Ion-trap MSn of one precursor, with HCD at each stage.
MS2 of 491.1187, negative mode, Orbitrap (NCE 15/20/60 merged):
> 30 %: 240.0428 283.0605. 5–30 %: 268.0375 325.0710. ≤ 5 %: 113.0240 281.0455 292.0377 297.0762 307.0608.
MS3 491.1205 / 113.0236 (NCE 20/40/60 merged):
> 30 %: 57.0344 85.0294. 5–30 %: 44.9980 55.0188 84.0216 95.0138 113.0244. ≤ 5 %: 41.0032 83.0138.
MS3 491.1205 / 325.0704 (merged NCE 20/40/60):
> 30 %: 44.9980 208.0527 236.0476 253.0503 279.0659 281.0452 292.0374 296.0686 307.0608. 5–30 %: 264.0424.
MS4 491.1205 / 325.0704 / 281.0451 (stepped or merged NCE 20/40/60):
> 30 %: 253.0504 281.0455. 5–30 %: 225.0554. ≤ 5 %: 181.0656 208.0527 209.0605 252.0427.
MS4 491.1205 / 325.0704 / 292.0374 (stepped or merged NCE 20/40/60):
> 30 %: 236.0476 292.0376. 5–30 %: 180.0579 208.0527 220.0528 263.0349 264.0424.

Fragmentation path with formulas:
C23H23O12-, minus C18H18O9 gives C5H5O3-
C23H23O12-, minus C5H10O6 gives C18H13O6-, minus C2H4O gives C16H9O5-
C23H23O12-, minus C5H10O6 gives C18H13O6-, minus CH5O gives C17H8O5-
adduct	[M+HCOO]-
formula	C22H22O10
smiles	C1(O)C(CO)OC(Oc2cc(OC)cc3c2C(=O)c2c(O)cc(C)cc2C3=O)C(O)C1O
name	Rheochrysin
